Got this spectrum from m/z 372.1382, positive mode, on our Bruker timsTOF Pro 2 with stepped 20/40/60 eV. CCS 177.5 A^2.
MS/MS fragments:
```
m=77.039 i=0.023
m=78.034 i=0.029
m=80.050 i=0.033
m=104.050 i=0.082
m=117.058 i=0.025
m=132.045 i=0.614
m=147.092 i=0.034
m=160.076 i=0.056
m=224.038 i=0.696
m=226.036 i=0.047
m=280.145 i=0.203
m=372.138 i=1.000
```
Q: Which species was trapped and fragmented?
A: [M+H]+
Q: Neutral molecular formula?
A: C19H21N3O3S
Q: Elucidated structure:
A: O=C(c1ccc(N2CCCS2(=O)=O)cc1)N1CCCC1c1ccncc1
Q: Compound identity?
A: 2-{4-[2-(pyridin-4-yl)pyrrolidine-1-carbonyl]phenyl}-1lambda6,2-thiazolidine-1,1-dione
